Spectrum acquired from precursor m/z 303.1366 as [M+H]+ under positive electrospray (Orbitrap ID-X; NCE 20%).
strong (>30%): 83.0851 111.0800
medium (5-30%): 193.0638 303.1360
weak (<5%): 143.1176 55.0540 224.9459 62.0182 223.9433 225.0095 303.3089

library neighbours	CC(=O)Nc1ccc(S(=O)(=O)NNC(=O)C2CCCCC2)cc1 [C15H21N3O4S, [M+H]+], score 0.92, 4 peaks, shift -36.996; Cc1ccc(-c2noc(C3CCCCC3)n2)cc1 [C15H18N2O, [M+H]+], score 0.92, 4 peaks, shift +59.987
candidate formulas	C16H18F4O (-0.2 ppm), C10H20F2N2O6 (+1.3 ppm), C11H24F2N2OS2 (-1.6 ppm), C14H23FN2S2 (+2.2 ppm), C13H22N2O4S (-2.3 ppm); 21 CHNOPSFCl formulas within 5 ppm
formula	C13H22N2O4S
precursor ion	C13H23N2O4S+
smiles	O=C(CC1CCS(=O)(=O)C1)NNC(=O)C1CCCCC1
